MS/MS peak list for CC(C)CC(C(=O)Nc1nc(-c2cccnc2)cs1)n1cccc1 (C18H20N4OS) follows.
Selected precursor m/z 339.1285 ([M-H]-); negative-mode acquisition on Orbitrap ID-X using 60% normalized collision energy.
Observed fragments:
strong (>30%): 66.0343 [C4H4N-] 71.9907 175.0201 176.0279 [C8H6N3S-] 204.1132
medium (5-30%): 57.9751 137.0713 [C7H9N2O-]
weak (<5%): 41.0140 68.0010 70.9829 134.0062 174.0122 [C8H4N3S-]
